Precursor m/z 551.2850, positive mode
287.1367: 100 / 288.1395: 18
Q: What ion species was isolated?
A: [2M+Na]+
Q: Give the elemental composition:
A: C14H20N2O3
Q: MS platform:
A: Bruker timsTOF Pro 2
Q: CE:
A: stepped 20/40/60 eV
Q: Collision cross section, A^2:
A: 233.9
